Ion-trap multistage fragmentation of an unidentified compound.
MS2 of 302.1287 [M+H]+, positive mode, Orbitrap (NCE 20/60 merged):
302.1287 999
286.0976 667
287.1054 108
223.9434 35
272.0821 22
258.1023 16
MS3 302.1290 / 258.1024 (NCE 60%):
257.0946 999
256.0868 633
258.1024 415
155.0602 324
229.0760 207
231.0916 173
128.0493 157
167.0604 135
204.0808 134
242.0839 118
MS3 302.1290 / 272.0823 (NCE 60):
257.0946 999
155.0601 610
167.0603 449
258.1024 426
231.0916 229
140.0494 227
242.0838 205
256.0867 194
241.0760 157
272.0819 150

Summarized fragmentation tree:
C19H16N3O+, minus C2H4O gives C17H12N3+
C19H16N3O+, minus C2H6 gives C17H10N3O+
Q: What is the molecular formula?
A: C19H15N3O
Q: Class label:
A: Organoheterocyclic compounds / Diazanaphthalenes
Q: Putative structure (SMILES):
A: CN1C2=C3N=c4ccccc4=C3CCN2C(=O)c2ccccc21
Q: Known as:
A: Dehydroevodiamine
Q: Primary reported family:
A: Rutaceae
